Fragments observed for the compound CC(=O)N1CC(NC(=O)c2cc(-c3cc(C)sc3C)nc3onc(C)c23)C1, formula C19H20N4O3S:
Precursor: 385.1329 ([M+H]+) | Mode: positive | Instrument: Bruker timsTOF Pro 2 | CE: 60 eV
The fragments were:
[78.0341] 58; [105.0459] 29; [136.0218] 33; [148.0500] 28; [161.0353] 22; [173.0304] 23; [174.0372] 38; [175.0492] 58; [176.0458] 75; [186.0376] 100; [200.0475] 43; [201.0484] 23; [202.0332] 35; [225.0487] 22; [229.0428] 27; [257.0368] 48
CCS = 197.0
